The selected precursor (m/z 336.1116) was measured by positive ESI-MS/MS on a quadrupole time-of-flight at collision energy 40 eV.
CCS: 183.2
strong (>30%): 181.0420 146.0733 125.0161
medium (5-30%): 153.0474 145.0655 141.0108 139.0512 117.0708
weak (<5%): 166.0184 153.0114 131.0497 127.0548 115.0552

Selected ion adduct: [M+H]+
Parent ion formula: C16H19ClN3O3+
Peak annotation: 181.0420 C10H10ClO+; 153.0474 C9H10Cl+; 145.0655 C10H9O+; 141.0108 C7H6ClO+; 125.0161 C7H6Cl+
Formula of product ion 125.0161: C7H6Cl+
Seeing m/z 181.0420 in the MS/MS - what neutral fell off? C6H9N3O2
What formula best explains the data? C16H18ClN3O3
What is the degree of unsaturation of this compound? 9
Predicted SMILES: Cc1noc(CCC(=O)NC2CCCOc3cc(Cl)ccc32)n1
